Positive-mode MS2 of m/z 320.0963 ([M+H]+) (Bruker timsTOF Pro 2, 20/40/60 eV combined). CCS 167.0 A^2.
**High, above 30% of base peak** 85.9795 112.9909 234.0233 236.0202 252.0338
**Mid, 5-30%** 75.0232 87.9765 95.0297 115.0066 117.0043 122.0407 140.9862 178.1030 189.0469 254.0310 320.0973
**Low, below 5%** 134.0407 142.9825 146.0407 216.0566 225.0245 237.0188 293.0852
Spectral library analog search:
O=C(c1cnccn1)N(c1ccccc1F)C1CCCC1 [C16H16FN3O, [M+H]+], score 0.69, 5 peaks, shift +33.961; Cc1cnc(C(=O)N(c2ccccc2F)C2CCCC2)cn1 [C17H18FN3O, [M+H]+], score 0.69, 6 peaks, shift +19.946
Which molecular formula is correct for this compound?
C16H15ClFN3O
Precursor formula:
C16H16ClFN3O+
Annotate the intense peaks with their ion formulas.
252.0338 C11H8ClFN3O+; 234.0233 C11H6ClFN3+; 216.0566 C11H7FN3O+; 178.1030 C11H13FN+; 140.9862 C5H2ClN2O+; 122.0407 C7H5FN+; 95.0297 C6H4F+; 75.0232 C6H3+
Structure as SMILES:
O=C(c1ncncc1Cl)N(c1ccc(F)cc1)C1CCCC1
Name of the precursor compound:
5-chloro-N-cyclopentyl-N-(4-fluorophenyl)pyrimidine-4-carboxamide
